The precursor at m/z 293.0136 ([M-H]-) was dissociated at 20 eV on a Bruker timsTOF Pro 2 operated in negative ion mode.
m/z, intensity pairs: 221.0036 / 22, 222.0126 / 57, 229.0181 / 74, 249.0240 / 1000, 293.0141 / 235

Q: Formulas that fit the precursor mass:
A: C13H8ClFN2O3 (+0.4 ppm), C14H6N4O2S (-0.9 ppm), C12H5F3N4S (+7.4 ppm), C13H8ClF5 (-8.8 ppm); 70 CHNOPSFCl formulas within 10 ppm
Q: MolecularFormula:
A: C13H8ClFN2O3
Q: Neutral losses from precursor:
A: CO2 (carbon dioxide) to 249.0240
Q: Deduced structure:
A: O=C(O)c1ccc(F)c(NC(=O)c2ccc(Cl)cn2)c1
